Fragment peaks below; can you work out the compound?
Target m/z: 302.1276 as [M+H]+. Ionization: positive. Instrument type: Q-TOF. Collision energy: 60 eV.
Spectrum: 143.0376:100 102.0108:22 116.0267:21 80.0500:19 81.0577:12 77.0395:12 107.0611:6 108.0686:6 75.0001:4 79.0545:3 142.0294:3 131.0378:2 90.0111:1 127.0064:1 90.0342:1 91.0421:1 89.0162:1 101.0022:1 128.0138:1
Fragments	143.0376 C6H8ClN2+; 107.0611 C6H7N2+; 81.0577 C5H7N+; 80.0500 C5H6N+; 77.0395 C6H5+
Formula	C13H20ClN3O3
Groups	carboxylic acid; amide; pyrazole; aryl chloride
Smiles	Cc1nn(CC(=O)NC(CC(C)C)C(=O)O)c(C)c1Cl
